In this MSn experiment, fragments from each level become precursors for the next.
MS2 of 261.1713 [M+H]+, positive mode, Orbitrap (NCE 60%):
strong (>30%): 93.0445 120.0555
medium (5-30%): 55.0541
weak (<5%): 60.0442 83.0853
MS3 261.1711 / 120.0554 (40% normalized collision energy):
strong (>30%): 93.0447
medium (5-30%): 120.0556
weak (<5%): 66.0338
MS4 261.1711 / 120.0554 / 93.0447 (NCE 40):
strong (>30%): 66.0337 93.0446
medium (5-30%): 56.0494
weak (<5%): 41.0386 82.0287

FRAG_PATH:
C14H21N4O+, minus C8H15NO gives C6H6N3+, minus CHN gives C5H5N2+
Formula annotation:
C14H20N4O
Report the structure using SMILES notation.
C1(N(C)C(=O)C2NCc3ncncc32)CCCCC1
